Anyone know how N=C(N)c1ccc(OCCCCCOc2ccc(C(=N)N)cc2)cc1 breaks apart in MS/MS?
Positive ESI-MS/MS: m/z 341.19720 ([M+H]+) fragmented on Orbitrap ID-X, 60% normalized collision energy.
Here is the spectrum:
69.06966 <5> (C5H9+)
120.04424 <100> (C7H6NO+)
132.04425 <4> (C8H6NO+)
137.07080 <30> (C7H9N2O+)
148.09950 <2> (C9H12N2+)
149.07088 <6> (C8H9N2O+)
